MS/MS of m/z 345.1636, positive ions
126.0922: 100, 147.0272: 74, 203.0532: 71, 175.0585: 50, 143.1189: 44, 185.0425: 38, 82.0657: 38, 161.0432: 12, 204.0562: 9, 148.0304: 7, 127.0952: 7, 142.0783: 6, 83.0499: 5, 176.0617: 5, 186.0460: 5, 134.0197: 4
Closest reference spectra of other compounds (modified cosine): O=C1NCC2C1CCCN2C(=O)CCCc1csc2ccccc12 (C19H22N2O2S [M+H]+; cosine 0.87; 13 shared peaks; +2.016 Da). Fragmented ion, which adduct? [M+H]+. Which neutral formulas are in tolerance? C19H24N2O2S (+1.4 ppm), C14H19F3N6O (-2.7 ppm), C13H29ClN2O4S (+7.8 ppm); 64 CHNOPSFCl formulas within 10 ppm. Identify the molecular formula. C19H24N2O2S. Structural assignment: NC(=O)CC1CCN(C(=O)CCCc2csc3ccccc23)CC1. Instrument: Bruker timsTOF Pro 2. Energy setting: 40 eV. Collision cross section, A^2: 177.2.
